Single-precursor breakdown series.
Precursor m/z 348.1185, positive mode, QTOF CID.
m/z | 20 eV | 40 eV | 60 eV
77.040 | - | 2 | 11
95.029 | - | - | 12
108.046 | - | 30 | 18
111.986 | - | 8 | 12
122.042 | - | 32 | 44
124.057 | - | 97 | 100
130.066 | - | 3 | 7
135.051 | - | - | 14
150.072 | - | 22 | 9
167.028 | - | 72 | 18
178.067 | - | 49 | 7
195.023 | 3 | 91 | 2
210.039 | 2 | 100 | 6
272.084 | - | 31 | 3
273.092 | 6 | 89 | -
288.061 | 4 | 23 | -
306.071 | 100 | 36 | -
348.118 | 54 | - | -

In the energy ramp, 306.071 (C14H13FN3O2S+) starts as the base peak and 124.057 (C7H7FN+) ends as it.
Ion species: [M+H]+. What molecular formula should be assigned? C17H18FN3O2S. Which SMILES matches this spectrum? CC(C)n1ccc(=O)nc1SC1CCN(c2ccccc2F)C1=O.
